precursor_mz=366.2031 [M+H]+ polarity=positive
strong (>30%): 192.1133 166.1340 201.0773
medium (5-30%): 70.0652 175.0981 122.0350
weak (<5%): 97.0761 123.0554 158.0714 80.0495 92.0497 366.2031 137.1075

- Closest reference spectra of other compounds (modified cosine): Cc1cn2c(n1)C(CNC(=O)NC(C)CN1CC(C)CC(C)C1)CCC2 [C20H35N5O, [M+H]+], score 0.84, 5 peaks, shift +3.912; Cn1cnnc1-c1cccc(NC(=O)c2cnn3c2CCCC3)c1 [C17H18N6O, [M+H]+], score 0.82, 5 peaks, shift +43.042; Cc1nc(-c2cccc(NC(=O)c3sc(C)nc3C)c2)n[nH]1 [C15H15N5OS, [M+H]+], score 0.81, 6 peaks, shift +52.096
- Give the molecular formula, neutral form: C19H23N7O
- Parent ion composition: C19H24N7O+
- Can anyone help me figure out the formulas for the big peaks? 201.0773 C10H9N4O+, 192.1133 C10H14N3O+, 175.0981 C9H11N4+, 166.1340 C9H16N3+, 123.0554 C6H7N2O+, 122.0350 C5H4N3O+, 97.0761 C5H9N2+, 70.0652 C4H8N+
- Interpret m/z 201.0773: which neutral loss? C9H15N3
- Can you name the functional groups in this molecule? urea; pyridine; piperidine; pyrazole
- Structure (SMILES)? Cn1nccc1C1CCCN(C(=O)Nc2ccn(Cc3ccncc3)n2)C1
- MS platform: Orbitrap ID-X
- CE: 30% (normalized)
